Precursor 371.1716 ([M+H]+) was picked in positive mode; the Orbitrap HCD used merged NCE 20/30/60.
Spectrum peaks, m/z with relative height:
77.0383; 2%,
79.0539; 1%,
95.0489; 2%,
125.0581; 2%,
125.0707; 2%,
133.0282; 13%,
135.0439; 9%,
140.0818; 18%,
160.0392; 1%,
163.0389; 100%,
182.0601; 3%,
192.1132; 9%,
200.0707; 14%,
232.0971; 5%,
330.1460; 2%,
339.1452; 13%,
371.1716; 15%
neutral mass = 370.1641
diagnostic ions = 77.0383 = phenyl
formula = C19H22N4O4
rdbe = 11
groups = ester; amide; methoxy; aniline nitrogen; benzene ring; pyrrolidine
smiles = COC(=O)c1ccccc1C(=O)N1CCC(Oc2ccc(N(C)C)nn2)C1
